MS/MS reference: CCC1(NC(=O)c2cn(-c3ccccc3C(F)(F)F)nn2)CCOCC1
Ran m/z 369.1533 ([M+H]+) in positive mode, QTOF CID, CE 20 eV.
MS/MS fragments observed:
95.087 21
113.097 80
146.041 20
161.053 31
166.047 539
181.058 26
186.053 320
189.047 30
192.026 53
209.053 159
212.033 339
229.059 175
257.065 999
